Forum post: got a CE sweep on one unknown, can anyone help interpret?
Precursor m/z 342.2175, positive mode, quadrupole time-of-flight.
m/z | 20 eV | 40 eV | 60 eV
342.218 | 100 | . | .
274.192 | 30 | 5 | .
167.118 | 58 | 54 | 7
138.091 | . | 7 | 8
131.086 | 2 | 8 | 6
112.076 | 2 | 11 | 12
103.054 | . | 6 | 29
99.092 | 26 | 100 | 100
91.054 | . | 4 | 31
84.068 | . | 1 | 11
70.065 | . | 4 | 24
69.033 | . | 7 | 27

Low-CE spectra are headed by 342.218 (C20H28N3O2+); high-CE spectra are headed by 99.092 (C5H11N2+).
- How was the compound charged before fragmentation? [M+H]+
- Which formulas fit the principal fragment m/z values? 274.192 C16H24N3O+; 167.118 C9H15N2O+; 112.076 C6H10NO+; 103.054 C8H7+; 99.092 C5H11N2+; 91.054 C7H7+; 84.068 C4H8N2+; 70.065 C4H8N+
- What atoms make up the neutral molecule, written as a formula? C20H27N3O2
- Translate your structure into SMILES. C(=O)(CN1CCN(C(=O)C2CC2)CC1)NCC1(c2ccccc2)CC1
- Which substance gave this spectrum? 2-(4-cyclopropanecarbonylpiperazin-1-yl)-N-[(1-phenylcyclopropyl)methyl]acetamide
